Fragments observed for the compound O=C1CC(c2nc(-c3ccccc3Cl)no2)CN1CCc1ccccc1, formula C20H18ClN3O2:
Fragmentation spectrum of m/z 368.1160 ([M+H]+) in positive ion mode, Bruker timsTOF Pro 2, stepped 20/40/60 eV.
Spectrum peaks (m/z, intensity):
77.040:8 C6H5+;79.055:8 C6H7+;103.055:10 C8H7+;105.071:100 C8H9+;134.097:11 C9H12N+;188.108:33 C12H14NO+;216.102:10;368.117:62 C20H19ClN3O2+
CCS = 182.6
